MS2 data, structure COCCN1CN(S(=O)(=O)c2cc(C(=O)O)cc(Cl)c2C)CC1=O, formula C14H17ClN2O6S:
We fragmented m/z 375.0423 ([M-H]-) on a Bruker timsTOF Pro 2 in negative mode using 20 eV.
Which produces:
+++, 30-100%: 207.045, 375.043
++, 5-30%: 143.083, 188.979, 331.053
+, 0-5%: 232.968
CCS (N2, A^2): 177.2
